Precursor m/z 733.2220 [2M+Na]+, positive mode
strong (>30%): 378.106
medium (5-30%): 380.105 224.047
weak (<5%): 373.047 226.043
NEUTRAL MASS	355.1166
FORMULA	C16H19F2N3O2S
SMILES	CCC(Sc1n[nH]c(=O)n1CC1CCCO1)c1ccc(F)cc1F
INSTRUMENT	Bruker timsTOF Pro 2
COLLISION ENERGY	stepped 20/40/60 eV
CCS	264.3
